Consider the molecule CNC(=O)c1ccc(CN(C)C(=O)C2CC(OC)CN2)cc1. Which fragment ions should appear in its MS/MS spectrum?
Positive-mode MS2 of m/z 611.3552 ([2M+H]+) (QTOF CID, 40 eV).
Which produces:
strong (>30%): 100.076 [C5H10NO+] 179.118 [C10H15N2O+] 306.182 [C16H24N3O3+]
medium (5-30%): 148.077 [C9H10NO+] 247.145 [C14H19N2O2+]
weak (<5%): 68.049 [C4H6N+]
CCS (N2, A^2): 235.1
